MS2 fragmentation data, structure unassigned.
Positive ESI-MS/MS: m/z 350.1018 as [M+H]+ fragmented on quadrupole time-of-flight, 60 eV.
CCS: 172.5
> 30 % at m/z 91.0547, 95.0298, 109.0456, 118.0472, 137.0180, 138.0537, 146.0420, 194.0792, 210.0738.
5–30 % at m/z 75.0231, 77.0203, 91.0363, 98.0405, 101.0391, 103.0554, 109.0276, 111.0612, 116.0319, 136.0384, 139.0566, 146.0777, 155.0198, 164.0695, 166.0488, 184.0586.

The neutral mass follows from [M+H]+ as 350.1018 - 1.0073 = 349.0945 Da.
The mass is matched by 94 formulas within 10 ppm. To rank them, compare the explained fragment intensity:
C10H13F2N7O5 -0.3 ppm, 100%
C15H15F4NO4 +2.3 ppm, 100%
C11H17F2N7S2 -2.8 ppm, 100%
Both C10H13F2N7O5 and C15H15F4NO4 rationalize the MS/MS pattern to the same extent, and the correct formula is C15H15F4NO4 (+2.3 ppm, RDBE 7).
Key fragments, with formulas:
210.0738 C8H11F3NO2+, loss of C7H5FO2
194.0792 C8H11F3NO+, loss of C7H5FO3
164.0695 C9H10NO2+, loss of C6H6F4O2
138.0537 C5H7F3N+, loss of C10H9FO4
136.0384 C7H6NO2+, loss of C8H10F4O2
118.0472 C5H6F2N+, loss of C10H10F2O4
109.0456 C4H7F2O+, loss of C11H9F2NO3
95.0298 C3H5F2O+, loss of C12H11F2NO3
91.0547 C7H7+, loss of C8H9F4NO4
Observed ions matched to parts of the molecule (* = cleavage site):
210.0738 *OC(C)C(=O)N1CCC(*)(C(F)(F)F)C1
194.0792 *C(C)C(=O)N1CCC(*)(C(F)(F)F)C1
138.0537 *N1CCC(*)(C(F)(F)F)C1
This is 1-[2-(3-fluorophenoxy)propanoyl]-3-(trifluoromethyl)pyrrolidine-3-carboxylic acid (C15H15F4NO4): CC(Oc1cccc(F)c1)C(=O)N1CCC(C(=O)O)(C(F)(F)F)C1
